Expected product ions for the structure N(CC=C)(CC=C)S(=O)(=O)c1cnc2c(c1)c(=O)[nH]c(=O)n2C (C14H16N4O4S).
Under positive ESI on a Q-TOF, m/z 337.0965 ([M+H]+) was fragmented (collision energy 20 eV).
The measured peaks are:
79.0546   2; 94.0669   4; 96.0813   92; 135.0557   18; 178.0616   16; 194.0552   14; 240.0052   4; 240.0094   4; 242.0192   7; 242.0247   20; 273.1324   2; 295.0465   3; 295.0540   4; 337.0975   100
Collision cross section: 177.7
